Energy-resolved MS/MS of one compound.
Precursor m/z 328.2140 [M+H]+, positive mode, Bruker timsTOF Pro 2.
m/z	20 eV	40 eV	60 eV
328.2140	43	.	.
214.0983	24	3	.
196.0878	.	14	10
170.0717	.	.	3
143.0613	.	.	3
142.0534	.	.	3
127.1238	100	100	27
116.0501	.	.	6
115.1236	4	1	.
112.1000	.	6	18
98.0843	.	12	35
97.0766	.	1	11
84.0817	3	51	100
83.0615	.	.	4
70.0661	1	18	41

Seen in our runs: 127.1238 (C7H15N2+) tops the low-energy scan, 84.0817 (C5H10N+) tops the high-energy scan.
FRAGMENTS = 214.0983 C12H12N3O+; 196.0878 C12H10N3+; 127.1238 C7H15N2+; 112.1000 C6H12N2+; 98.0843 C5H10N2+; 97.0766 C5H9N2+; 84.0817 C5H10N+; 70.0661 C4H8N+
FORMULA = C18H25N5O
SMILES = c1ccc(-n2ccc(NC(=O)CCN3CCN(CC)CC3)n2)cc1
